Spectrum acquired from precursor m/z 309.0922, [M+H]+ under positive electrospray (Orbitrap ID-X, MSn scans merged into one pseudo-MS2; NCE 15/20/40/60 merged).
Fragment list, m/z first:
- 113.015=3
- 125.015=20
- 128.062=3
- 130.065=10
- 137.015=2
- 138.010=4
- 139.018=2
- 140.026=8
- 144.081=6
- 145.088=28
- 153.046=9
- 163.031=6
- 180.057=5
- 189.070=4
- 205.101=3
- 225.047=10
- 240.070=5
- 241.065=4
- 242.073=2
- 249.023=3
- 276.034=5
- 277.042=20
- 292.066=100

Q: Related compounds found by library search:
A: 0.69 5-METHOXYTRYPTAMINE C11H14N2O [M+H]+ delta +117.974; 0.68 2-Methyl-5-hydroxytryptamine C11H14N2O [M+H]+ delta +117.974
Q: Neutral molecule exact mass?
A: 308.0847
Q: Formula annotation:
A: C16H18Cl2N2
Q: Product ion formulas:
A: 292.066 C16H16Cl2N+, 277.042 C15H13Cl2N+, 240.070 C16H13Cl+, 163.031 C10H8Cl+, 145.088 C10H11N+, 144.081 C10H10N+, 140.026 C7H7ClN+, 125.015 C7H6Cl+
Q: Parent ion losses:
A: H3N (ammonia) to 292.066
Q: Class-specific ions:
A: 125.015 = chlorobenzyl
Q: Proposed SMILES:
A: CC(N)(c1ccc(Cl)cc1)C(C)(N)c1ccc(Cl)cc1
